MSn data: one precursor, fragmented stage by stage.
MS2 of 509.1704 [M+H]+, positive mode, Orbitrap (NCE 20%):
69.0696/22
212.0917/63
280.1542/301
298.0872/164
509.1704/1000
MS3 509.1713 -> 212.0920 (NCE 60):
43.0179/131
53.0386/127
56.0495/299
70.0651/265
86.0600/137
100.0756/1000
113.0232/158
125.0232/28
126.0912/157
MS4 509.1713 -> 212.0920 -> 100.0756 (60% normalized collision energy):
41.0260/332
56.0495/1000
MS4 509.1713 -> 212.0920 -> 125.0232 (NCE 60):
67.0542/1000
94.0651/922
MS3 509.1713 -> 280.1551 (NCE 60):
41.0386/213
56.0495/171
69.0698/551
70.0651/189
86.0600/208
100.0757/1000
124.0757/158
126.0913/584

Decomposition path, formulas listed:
C25H28F3N2O4S+ -(C15H14F3NS)-> C10H14NO4+ -(C5H4O3)-> C5H10NO+
C25H28F3N2O4S+ -(C15H14F3NS)-> C10H14NO4+ -(C4H9NO)-> C6H5O3+
C25H28F3N2O4S+ -(C10H6F3NS)-> C15H22NO4+
Q: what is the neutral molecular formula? C25H27F3N2O4S. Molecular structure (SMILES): O=c1cc(CN2CCOCC2)occ1OCCCCCSc1ccnc2cc(C(F)(F)F)ccc12.
